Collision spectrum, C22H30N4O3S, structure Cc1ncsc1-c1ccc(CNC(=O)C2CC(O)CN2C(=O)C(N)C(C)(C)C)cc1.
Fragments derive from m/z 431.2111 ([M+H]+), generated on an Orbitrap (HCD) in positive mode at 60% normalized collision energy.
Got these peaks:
# >30%
86.0598 [C4H8NO+] / 188.0531 [C11H10NS+]
# 5-30%
68.0492 [C4H6N+] / 86.0962 [C5H12N+] / 205.0800 [C11H13N2S+]
# <5%
69.0697 [C5H9+]
